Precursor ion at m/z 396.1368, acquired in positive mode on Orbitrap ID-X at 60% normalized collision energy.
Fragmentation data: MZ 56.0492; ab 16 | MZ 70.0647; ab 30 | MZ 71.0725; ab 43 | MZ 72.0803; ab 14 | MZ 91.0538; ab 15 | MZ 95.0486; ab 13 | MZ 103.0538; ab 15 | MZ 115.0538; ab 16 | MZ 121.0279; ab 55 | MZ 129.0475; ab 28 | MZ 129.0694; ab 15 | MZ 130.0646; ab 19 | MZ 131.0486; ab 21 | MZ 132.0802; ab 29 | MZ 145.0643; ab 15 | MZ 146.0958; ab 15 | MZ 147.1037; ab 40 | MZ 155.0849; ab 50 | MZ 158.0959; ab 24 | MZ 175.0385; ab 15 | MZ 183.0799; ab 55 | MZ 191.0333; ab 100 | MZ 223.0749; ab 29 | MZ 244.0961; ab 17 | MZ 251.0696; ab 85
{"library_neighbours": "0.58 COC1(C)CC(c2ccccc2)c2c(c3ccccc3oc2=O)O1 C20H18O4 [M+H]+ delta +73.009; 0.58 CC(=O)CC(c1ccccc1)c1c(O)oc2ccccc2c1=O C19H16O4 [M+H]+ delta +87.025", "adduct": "[M+H]+", "candidate_formulas": "C16H21F4N3O2S (+1.2 ppm), C21H21N3O3S (-2.1 ppm), C16H24F2NO6P (-3.6 ppm); 69 CHNOPSFCl formulas within 5 ppm", "formula": "C21H21N3O3S", "smiles": "c1ccccc1C(CC(CC)=NNC(N)=S)c1c(O)c2ccccc2oc1=O"}
